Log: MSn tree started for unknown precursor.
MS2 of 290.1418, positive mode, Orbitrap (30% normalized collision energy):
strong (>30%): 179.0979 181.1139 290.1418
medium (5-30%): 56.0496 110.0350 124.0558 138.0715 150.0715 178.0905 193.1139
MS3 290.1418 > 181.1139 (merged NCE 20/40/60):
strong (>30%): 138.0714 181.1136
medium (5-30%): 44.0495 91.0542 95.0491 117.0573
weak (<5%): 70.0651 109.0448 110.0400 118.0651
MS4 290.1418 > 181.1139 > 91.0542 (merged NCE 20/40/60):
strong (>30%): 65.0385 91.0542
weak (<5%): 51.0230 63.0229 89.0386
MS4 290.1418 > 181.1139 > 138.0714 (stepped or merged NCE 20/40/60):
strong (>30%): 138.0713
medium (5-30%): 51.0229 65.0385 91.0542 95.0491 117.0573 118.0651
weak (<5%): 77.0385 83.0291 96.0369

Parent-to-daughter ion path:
C14H17FN5O+ -(C4H3N3O)-> C10H14FN2+ -(C2H5N)-> C8H9FN+
Ionized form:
[M+H]+
Give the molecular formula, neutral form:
C14H16FN5O
Translate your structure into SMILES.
O=C(Cn1cncn1)N1CCN(c2ccccc2F)CC1
Q: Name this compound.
1-[4-(2-fluorophenyl)piperazin-1-yl]-2-(1H-1,2,4-triazol-1-yl)ethan-1-one
